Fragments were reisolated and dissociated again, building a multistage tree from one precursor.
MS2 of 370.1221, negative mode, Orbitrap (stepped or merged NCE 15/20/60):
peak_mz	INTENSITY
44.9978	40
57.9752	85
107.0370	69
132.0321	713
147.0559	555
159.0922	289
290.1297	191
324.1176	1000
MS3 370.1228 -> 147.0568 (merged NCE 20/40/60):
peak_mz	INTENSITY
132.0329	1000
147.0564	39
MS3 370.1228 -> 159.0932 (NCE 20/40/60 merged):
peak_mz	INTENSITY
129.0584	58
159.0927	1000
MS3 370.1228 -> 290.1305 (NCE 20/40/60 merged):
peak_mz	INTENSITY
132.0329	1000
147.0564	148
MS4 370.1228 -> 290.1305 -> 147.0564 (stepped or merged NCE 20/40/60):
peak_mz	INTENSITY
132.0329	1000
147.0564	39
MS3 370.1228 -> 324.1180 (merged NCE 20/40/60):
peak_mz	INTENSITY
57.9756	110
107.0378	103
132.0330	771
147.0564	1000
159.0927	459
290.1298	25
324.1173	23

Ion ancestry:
C19H20N3O3S- -(C9H9NO3S)-> C10H11N2-
C19H20N3O3S- -(CH2O2)-> C18H18N3OS-
{"adduct": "[M+HCOO]-", "formula": "C18H19N3OS", "smiles": "COc1ccc(NC(=S)NCCc2c[nH]c3ccccc23)cc1"}
